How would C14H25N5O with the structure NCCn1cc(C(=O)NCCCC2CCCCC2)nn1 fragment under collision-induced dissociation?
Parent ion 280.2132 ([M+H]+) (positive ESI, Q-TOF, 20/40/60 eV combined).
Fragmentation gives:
83.0610  9
83.0863  3
111.0562  100
142.1599  27
209.1659  9
237.1718  7
252.2078  2
280.2140  10
Ion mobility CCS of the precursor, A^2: 179.1
